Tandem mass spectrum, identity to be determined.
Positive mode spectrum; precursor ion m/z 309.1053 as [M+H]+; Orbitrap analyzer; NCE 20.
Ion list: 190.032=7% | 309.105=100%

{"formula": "C18H16N2OS", "name": "N-BENZYL-N-METHYL-6-(THIOPHEN-2-YL)PYRIDINE-3-CARBOXAMIDE", "smiles": "s1cccc1-c1ccc(C(=O)N(C)Cc2ccccc2)cn1"}
